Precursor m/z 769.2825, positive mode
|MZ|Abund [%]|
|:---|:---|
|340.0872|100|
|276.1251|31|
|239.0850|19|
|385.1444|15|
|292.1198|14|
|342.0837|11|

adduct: [2M+H]+
formula: C18H20N6O2S
fragments: 385.1444 C18H21N6O2S+; 276.1251 C16H14N5+; 239.0850 C11H15N2O2S+
rdbe: 12
groups: aniline nitrogen; sulfonamide; benzene ring
smiles: N(C)(C)S(=O)(=O)c1ccc2c(c1)CCN2Cc1nnnn1-c1ccccc1
instrument: Bruker timsTOF Pro 2
collision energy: 40 eV
ccs: 263.3
